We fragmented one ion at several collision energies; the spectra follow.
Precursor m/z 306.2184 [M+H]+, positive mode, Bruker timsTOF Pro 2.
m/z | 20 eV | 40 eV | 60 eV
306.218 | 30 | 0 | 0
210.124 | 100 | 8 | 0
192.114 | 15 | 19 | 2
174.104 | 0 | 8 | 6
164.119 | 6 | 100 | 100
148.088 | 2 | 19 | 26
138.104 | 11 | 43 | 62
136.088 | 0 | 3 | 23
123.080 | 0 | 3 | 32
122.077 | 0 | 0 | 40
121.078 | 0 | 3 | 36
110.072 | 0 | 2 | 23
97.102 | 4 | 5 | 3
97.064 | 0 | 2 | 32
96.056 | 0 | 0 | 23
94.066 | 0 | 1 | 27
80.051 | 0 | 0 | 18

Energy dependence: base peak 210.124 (C10H16N3O2+) at low CE -> 164.119 (C9H14N3+) at high CE.
Question: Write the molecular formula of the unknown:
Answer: C17H27N3O2
Question: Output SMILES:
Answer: C1CCC(OC(C)C(=O)Nc2[nH]nc(C3CC3)c2C)CC1C
